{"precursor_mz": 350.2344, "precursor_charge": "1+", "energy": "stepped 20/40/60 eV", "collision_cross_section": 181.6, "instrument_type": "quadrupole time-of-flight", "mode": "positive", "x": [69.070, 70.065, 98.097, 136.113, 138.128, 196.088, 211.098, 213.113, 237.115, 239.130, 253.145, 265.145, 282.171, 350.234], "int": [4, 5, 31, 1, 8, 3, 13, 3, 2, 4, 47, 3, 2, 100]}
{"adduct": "[M+H]+", "neutral_mass": "349.2266", "formula": "C21H27N5", "rdbe": "11", "groups": "tertiary amine; aniline nitrogen; pyridine; pyrimidine", "smiles": "c1cncc(-c2nc3c(c(NCC4CCN4C4CCCC4)n2)CCC3)c1"}
